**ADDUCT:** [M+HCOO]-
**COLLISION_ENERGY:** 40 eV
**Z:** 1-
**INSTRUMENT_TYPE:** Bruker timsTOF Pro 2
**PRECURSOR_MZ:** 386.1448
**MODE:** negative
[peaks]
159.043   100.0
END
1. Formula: C15H18F3N5O
2. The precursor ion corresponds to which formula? C16H19F3N5O3-
3. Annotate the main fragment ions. 159.043 C8H6F3-
4. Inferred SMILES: CN(Cc1ncnn1C)C(=O)NCCc1ccc(C(F)(F)F)cc1
